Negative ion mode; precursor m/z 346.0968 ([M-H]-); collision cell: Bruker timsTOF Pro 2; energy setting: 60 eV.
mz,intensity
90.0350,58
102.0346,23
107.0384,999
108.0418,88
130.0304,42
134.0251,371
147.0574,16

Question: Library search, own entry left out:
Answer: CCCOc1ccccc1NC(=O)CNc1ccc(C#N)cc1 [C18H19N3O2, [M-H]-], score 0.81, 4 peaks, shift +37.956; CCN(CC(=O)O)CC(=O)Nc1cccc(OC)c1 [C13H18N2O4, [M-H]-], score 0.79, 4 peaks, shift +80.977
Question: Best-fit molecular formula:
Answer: C17H18ClN3O3
Question: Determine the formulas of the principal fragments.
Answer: 134.0251 C7H4NO2-; 130.0304 C8H4NO-; 90.0350 C6H4N-
Question: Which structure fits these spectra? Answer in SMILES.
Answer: O=C(CNc1cc(C(=O)NC)ccc1Cl)Nc1ccccc1OC
